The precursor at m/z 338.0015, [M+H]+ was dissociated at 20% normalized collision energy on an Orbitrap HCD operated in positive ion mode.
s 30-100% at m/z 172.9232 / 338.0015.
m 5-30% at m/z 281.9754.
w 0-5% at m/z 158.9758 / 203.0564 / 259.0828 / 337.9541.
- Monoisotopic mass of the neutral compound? 336.9950
- What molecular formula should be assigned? C14H12BrNO4
- Top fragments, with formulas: 281.9754 C11H9BrNO3+; 259.0828 C14H13NO4+; 172.9232 C5H2BrO2+
- Putative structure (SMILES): CCC(=O)Nc1ccc(OC(=O)c2ccc(Br)o2)cc1
